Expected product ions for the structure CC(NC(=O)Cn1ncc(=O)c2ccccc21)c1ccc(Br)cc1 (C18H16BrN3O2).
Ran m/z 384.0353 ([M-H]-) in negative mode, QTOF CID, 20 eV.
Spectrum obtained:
129.046/530(C8H5N2-) 131.061/292(C8H7N2-) 132.045/78
145.041/116(C8H5N2O-) 157.040/60(C9H5N2O-) 159.056/695(C9H7N2O-)
185.034/31(C10H5N2O2-) 384.035/999(C18H15BrN3O2-)
CCS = 181.2
